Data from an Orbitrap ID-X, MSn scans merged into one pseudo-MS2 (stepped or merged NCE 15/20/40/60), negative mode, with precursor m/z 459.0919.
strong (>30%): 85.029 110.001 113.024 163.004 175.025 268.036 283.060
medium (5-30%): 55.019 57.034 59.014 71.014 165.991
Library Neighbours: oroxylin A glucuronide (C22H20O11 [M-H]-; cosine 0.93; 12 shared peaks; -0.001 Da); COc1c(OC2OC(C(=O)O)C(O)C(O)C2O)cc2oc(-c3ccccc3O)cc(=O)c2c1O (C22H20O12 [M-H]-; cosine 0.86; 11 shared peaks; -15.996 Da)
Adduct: [M-H]-
Neutral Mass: 460.1006
Formula: C22H20O11
Fragments: 283.060 C16H11O5-; 268.036 C15H8O5-; 175.025 C6H7O6-; 113.024 C5H5O3-; 85.029 C4H5O2-
Np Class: Shikimates and Phenylpropanoids > Flavonoids
Smiles: COc1c(OC2OC(C(=O)O)C(O)C(O)C2O)cc(O)c2c(=O)cc(-c3ccccc3)oc12
Name: Wogonoside
Main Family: Lamiaceae
